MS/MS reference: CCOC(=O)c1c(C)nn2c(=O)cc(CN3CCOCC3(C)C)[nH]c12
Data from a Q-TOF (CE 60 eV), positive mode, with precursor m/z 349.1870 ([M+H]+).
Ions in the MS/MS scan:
107.0616;30
134.0362;50
134.0723;100 <C7H8N3+>
158.0706;28
160.0522;46 <C8H6N3O+>
162.0673;97 <C8H8N3O+>
176.0840;27 <C9H10N3O+>
188.0697;31
189.0775;48 <C9H9N4O+>
190.0630;40 <C9H8N3O2+>
203.0933;39 <C10H11N4O+>
CCS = 183.6
